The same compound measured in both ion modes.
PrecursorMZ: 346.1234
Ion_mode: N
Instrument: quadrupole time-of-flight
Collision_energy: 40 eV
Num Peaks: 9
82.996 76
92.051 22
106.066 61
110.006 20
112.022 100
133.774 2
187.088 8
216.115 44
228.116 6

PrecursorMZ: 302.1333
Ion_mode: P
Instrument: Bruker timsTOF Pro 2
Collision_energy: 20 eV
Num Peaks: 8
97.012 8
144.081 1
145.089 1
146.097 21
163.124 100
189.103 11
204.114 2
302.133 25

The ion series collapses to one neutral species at 301.1252 from 346.1234 as [M+HCOO]-, 301.1260 from 302.1333 as [M+H]+.
- Elemental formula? C16H19N3OS
- Which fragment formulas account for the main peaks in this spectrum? from the [M+HCOO]- precursor, 216.115 C12H14N3O-; 112.022 C5H6NS-; 106.066 C7H8N-; 92.051 C6H6N-; 82.996 C4H3S-
- Annotated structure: O=C(NCc1cccs1)NC1CCN(c2ccccc2)C1
